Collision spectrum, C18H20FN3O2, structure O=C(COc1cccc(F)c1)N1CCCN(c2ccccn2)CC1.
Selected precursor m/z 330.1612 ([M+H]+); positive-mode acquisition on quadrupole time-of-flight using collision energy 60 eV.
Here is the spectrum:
DOMINANT [>30%]:
78.034 [C5H4N+] / 95.030 [C6H4F+] / 99.068 [C5H9NO+] / 107.061 [C6H7N2+] / 119.061 [C7H7N2+] / 121.076 [C7H9N2+] / 133.076 [C8H9N2+]
INTERMEDIATE [5-30%]:
75.023 [C6H3+] / 77.039 [C6H5+] / 80.050 [C5H6N+] / 94.066 [C6H8N+] / 95.061 [C5H7N2+] / 97.046 [C6H6F+] / 125.040 [C7H6FO+] / 135.092 [C8H11N2+] / 147.092
Collision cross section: 166.7
